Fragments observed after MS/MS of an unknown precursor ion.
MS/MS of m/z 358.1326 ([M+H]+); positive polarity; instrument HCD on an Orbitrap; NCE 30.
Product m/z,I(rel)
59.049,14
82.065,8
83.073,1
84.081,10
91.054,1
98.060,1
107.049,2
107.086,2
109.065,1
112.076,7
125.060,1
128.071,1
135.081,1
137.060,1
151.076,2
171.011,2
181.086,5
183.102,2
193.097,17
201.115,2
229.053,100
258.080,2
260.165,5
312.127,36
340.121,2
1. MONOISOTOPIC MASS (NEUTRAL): 357.1246
2. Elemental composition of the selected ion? C16H24NO6S+
3. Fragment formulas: 312.127 C15H22NO4S+, 229.053 C10H13O4S+, 84.081 C5H10N+, 82.065 C5H8N+, 59.049 C3H7O+
4. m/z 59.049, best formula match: C3H7O+
5. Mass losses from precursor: CH2O2 (formic acid (or H2O + CO)) to 312.127
6. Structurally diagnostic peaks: 84.081 = tetrahydropyridinium (piperidine type)
7. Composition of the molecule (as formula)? C16H23NO6S
8. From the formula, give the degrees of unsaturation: 6
9. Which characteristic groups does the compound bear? carboxylic acid; methoxy; sulfonamide; benzene ring; piperidine
10. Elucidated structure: COCCOc1ccc(S(=O)(=O)N2CCCC(C(=O)O)C2)cc1C
